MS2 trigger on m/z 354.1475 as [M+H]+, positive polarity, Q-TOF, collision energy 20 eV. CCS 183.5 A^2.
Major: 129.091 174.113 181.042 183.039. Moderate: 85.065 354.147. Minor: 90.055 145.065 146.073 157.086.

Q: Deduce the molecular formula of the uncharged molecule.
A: C18H24ClNO4
Q: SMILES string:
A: CC(OCC1CCCO1)C(=O)NC1CCCOc2c(Cl)cccc21
Q: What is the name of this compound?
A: N-(9-chloro-2,3,4,5-tetrahydro-1-benzoxepin-5-yl)-2-[(oxolan-2-yl)methoxy]propanamide
